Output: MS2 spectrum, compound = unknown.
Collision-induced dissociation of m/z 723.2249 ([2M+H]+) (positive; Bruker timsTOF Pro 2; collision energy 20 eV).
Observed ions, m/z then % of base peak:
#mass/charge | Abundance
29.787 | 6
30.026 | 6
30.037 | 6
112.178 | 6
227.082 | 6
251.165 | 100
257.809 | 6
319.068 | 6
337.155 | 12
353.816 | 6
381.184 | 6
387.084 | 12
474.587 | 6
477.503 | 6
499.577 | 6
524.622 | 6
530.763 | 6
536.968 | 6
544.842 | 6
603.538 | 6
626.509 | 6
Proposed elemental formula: C17H19N3O4S
Elucidated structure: c1(C(=O)O)cccc2c1N(S(=O)(=O)c1cnn(C3CCCC3)c1)CC2
